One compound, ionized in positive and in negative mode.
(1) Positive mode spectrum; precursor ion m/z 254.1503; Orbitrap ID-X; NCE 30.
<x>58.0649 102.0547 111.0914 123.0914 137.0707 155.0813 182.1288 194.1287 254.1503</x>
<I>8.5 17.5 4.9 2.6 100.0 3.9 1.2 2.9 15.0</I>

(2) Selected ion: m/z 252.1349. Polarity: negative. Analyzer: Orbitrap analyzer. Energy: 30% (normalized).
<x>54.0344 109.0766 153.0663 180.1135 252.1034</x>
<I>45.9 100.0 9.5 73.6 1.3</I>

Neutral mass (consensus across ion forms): 253.1430 from 254.1503 as [M+H]+, 253.1422 from 252.1349 as [M-H]-
{"formula": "C12H19N3O3", "fragments": "from the [M-H]- precursor, 180.1135 C9H14N3O-, 109.0766 C6H9N2-, 54.0344 C3H4N-", "smiles": "CCc1cc(C(=O)N(CC)CCC(=O)O)n(C)n1"}
